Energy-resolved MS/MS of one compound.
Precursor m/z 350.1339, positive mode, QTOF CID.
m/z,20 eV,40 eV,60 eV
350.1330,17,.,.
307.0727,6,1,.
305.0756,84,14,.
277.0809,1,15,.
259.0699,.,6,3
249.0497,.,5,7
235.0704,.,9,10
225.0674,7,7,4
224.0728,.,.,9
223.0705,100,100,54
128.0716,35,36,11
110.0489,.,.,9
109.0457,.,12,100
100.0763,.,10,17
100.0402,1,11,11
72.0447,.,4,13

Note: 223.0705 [C11H12FN2S+] is the top peak at low CE, replaced by 109.0457 [C7H6F+] once the energy is high.
Determine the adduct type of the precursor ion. [M+H]+
Which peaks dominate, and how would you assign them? 305.0756 C15H14FN2O2S+, 277.0809 C14H14FN2OS+, 223.0705 C11H12FN2S+, 128.0716 C6H10NO2+, 109.0457 C7H6F+, 100.0763 C5H10NO+, 100.0402 C4H6NO2+, 72.0447 C3H6NO+
MolecularFormula: C17H20FN3O2S
Structure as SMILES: c1(Cc2ccc(F)cc2)sc(NC(=O)CCC(=O)NCC)nc1C
Title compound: N-ethyl-N'-{5-[(4-fluorophenyl)methyl]-4-methyl-1,3-thiazol-2-yl}butanediamide
